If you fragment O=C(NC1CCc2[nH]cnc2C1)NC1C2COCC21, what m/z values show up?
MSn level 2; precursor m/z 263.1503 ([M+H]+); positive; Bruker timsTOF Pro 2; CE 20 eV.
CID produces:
**MAJOR (> 30 %)** 263.150 [C13H19N4O2+]	164.082 [C8H10N3O+]
**MODERATE (5–30 %)** 121.076 [C7H9N2+]	100.076 [C5H10NO+]
**MINOR (≤ 5 %)** 138.103 [C7H12N3+]	83.050 [C5H7O+]
CCS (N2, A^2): 167.5
